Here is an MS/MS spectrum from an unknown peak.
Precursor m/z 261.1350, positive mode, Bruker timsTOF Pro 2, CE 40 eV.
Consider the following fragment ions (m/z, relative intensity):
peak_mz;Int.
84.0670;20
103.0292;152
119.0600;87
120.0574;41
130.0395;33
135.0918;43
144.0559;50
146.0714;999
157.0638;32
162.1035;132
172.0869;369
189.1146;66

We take [M+H]+, so the intact neutral weighs 261.1350 - 1.0073 = 260.1277 Da.
Entry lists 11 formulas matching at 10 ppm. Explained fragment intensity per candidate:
C13H16N4O2 +1.5 ppm, 100%
C10H17FN4O3 -2.9 ppm, 15%
C11H21N2O3P -4.8 ppm, 85%
C12H21ClN2O2 -5.5 ppm, 83%
The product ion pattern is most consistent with C13H16N4O2 (mass error +1.5 ppm, RDBE 8).
Here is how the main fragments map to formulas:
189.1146 C10H13N4+, loss of C3H4O2
172.0869 C10H10N3+, loss of C3H7NO2
162.1035 C9H12N3+, loss of C4H5NO2
146.0714 C8H8N3+, loss of C5H9NO2
144.0559 C8H6N3+, loss of C5H11NO2
119.0600 C7H7N2+, loss of C6H10N2O2
103.0292 C6H3N2+, loss of C7H14N2O2
Fragment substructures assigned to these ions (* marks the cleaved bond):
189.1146 *N1CCN(c2cccc(C#N)n2)CC1
172.0869 *CCN(CC*)c1cccc(C#N)n1
162.1035 *c1cccc(N2CCN(*)CC2)n1
103.0292 *c1cccc(C#N)n1
Our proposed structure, C(=O)(C(C)O)N1CCN(c2cccc(C#N)n2)CC1, matches the formula C13H16N4O2.
